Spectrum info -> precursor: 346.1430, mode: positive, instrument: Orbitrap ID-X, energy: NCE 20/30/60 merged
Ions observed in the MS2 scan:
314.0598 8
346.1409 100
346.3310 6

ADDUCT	[M+NH4]+
FORMULA	C14H20N2O5S
RDBE	6
